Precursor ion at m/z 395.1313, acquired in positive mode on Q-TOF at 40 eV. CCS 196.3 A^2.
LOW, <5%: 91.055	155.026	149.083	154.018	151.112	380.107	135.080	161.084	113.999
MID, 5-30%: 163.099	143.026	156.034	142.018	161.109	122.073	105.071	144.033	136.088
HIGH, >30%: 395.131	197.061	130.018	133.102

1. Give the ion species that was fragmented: [M+H]+
2. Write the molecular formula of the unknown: C18H23ClN4O2S
3. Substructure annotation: aniline nitrogen; sulfonamide; benzene ring; piperazine; pyrimidine; aryl chloride
4. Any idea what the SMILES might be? CC(C)(C)c1ccc(S(=O)(=O)N2CCN(c3ncncc3Cl)CC2)cc1
